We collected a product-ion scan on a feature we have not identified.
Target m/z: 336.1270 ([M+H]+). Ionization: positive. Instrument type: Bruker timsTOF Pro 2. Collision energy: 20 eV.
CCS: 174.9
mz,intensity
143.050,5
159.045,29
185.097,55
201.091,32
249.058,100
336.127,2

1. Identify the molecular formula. C17H21NO4S
2. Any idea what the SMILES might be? CCCOc1ccc(S(=O)(=O)N2CCOCC2)c2ccccc12
